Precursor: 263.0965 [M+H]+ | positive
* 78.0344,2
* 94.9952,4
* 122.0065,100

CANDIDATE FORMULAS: C12H20ClO2P (+1.1 ppm), C12H14N4OS (+1.5 ppm), C11H16ClFN2O2 (+3.0 ppm), C9H12F2N4O3 (+5.6 ppm), C14H12F2N2O (-9.7 ppm); 24 CHNOPSFCl formulas within 10 ppm
FORMULA: C12H14N4OS
SMILES: N(Cc1cc(C#N)cs1)c1nnc(C(C)(C)C)o1
NAME: 5-{[(5-tert-butyl-1,3,4-oxadiazol-2-yl)amino]methyl}thiophene-3-carbonitrile
INSTRUMENT: Bruker timsTOF Pro 2
COLLISION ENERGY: 40 eV
CCS: 166.8
